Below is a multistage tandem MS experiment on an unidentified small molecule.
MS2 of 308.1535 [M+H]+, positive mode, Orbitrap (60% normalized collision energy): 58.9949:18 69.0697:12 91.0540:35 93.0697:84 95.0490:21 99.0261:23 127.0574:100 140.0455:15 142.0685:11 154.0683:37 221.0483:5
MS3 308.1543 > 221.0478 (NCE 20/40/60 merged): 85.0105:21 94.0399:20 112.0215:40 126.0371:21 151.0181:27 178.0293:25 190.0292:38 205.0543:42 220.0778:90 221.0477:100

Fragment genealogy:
C14H22N5OS+ -(C5H13N)-> C9H9N4OS+
Provide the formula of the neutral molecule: C14H21N5OS
Putative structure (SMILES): CN(C)C(=O)c1cn[nH]c1NCc1ncc(C(C)(C)C)s1
